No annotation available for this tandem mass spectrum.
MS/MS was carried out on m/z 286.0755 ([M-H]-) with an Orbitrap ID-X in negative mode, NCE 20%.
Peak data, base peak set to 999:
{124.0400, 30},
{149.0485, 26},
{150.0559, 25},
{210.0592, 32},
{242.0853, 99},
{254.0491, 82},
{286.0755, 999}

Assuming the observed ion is [M-H]-, M is 286.0755 + 1.0073 = 287.0828 Da.
Mass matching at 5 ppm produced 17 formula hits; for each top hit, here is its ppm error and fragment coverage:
C12H17NO5S +0.1 ppm, 100%
C10H11F2N5O3 -0.8 ppm, 100%
C14H14N3O2P +1.4 ppm, 89%
Fragment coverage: C12H17NO5S equals C10H11F2N5O3. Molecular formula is C12H17NO5S (+0.1 ppm, RDBE 5).
Interpretation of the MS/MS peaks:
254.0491 C11H12NO4S-, loss of methanol (CH4O)
242.0853 C11H16NO3S-, loss of carbon dioxide (CO2)
210.0592 C10H12NO2S-, loss of C2H4O3
Assign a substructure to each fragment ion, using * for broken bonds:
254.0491 *C(C)CS(=O)(=O)Nc1ccc(C(=O)O)c(C)c1
242.0853 *c1ccc(NS(=O)(=O)CC(C)OC)cc1C
210.0592 *c1ccc(NS(=O)(=O)CC(*)C)cc1C
Name: 4-(2-methoxypropanesulfonamido)-2-methylbenzoic acid; Formula: C12H17NO5S; SMILES: COC(C)CS(=O)(=O)Nc1ccc(C(=O)O)c(C)c1
